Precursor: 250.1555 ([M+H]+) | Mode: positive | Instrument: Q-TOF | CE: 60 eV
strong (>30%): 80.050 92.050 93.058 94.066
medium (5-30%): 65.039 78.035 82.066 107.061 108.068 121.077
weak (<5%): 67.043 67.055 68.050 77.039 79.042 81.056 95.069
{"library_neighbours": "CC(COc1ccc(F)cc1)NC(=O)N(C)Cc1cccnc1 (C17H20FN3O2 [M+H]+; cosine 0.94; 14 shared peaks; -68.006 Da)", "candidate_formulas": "C13H19N3O2 (+2.0 ppm), C10H20FN3O3 (-2.6 ppm), C11H24NO3P (-4.6 ppm); 5 CHNOPSFCl formulas within 10 ppm", "formula": "C13H19N3O2", "smiles": "CN(Cc1cccnc1)C(=O)NC1CCOCC1"}
